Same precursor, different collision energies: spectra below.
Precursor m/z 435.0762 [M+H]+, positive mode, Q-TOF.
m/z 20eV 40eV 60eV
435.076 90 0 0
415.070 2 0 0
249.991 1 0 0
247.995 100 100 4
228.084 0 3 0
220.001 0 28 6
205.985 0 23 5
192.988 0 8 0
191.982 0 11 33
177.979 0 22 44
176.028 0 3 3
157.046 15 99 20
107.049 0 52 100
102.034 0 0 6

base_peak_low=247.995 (C10H6N3OS2+); base_peak_high=107.049 (C7H7O+)
Predicted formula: C19H16F2N4O2S2
SMILES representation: C(c1ccc(OC(F)F)cc1)N(C)C(=O)CSc1nnc2sc3ccccc3n12
